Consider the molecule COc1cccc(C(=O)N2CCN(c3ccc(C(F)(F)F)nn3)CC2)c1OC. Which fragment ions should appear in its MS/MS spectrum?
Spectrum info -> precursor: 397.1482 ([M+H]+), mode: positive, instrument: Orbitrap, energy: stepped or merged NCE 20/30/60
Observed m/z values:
79.054 / 3 [C6H7+]; 95.049 / 6 [C6H7O+]; 109.028 / 2; 121.028 / 5 [C7H5O2+]; 122.036 / 27; 150.031 / 4; 165.055 / 100 [C9H9O3+]; 168.042 / 6
